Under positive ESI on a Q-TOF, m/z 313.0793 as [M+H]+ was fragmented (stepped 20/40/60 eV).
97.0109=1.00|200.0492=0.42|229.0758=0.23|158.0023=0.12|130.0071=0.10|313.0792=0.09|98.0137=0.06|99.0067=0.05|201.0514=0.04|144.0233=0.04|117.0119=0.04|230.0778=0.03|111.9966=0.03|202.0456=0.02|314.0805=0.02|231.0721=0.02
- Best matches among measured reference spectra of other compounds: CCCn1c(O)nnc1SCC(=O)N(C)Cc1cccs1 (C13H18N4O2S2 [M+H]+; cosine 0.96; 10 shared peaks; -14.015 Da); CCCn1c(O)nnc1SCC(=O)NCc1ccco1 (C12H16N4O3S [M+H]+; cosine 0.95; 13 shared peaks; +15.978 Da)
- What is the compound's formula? C12H16N4O2S2
- Which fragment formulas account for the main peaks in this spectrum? 229.0758 C8H13N4O2S+, 200.0492 C7H10N3O2S+, 158.0023 C4H4N3O2S+, 144.0233 C4H6N3OS+, 130.0071 C3H4N3OS+, 97.0109 C5H5S+
- Which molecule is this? 2-[(5-hydroxy-4-propyl-4H-1,2,4-triazol-3-yl)sulfanyl]-N-[(thiophen-2-yl)methyl]acetamide
- Any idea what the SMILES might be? CCCn1c(O)nnc1SCC(=O)NCc1cccs1
